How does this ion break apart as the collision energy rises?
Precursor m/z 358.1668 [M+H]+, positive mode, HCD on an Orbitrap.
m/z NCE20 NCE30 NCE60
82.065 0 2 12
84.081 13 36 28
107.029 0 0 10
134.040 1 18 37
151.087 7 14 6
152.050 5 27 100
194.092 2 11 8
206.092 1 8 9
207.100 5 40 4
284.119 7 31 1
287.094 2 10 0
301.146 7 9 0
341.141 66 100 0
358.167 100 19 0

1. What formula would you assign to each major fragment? 341.141 C18H18FN4O2+; 287.094 C14H12FN4O2+; 284.119 C16H15FN3O+; 207.100 C10H13N3O2+; 194.092 C9H12N3O2+; 134.040 C8H5FN+; 107.029 C7H4F+; 84.081 C5H10N+
2. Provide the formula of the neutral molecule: C18H20FN5O2
3. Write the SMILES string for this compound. Cn1c(=O)cc(N2CCCC(N)C2)n(Cc2cc(F)ccc2C#N)c1=O
4. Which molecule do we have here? Trelagliptin
